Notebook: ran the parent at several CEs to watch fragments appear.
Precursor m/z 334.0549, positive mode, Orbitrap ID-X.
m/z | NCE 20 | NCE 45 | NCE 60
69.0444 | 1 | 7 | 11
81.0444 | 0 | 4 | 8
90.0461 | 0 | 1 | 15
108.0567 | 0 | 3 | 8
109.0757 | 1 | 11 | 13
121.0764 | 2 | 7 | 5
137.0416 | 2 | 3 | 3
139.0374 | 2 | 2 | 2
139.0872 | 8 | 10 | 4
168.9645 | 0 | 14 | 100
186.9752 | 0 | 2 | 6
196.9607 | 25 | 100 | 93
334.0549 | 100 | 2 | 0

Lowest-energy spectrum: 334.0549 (C15H17BrN3O+) on top. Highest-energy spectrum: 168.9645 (C7H6Br+) on top.
adduct	[M+H]+
fragments	196.9607 C8H6BrO+, 168.9645 C7H6Br+, 109.0757 C6H9N2+, 90.0461 C7H6+, 69.0444 C3H5N2+
formula	C15H16BrN3O
smiles	Cc1c(Br)cccc1C(=O)N1CC(Cn2ccnc2)C1
name	1-{[1-(3-bromo-2-methylbenzoyl)azetidin-3-yl]methyl}-1H-imidazole
